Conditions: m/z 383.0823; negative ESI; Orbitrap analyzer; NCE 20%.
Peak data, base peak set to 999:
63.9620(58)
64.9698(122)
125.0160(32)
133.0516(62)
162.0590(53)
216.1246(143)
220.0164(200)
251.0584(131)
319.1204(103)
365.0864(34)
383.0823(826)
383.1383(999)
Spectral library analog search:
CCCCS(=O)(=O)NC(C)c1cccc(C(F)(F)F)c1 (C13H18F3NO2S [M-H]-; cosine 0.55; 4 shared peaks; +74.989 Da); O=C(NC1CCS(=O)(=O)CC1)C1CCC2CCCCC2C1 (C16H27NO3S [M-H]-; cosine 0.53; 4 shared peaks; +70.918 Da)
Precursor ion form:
[M-H]-
Formula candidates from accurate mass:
C14H25Cl2F3O2S (-2.3 ppm), C19H9FN8O (+3.2 ppm), C15H23ClF2N2OS2 (-3.3 ppm), C15H14F2N4O6 (+3.7 ppm), C17H21ClN2O4S (-3.9 ppm); 91 CHNOPSFCl formulas within 5 ppm
Chemical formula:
C17H21ClN2O4S
What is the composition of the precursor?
C17H20ClN2O4S-
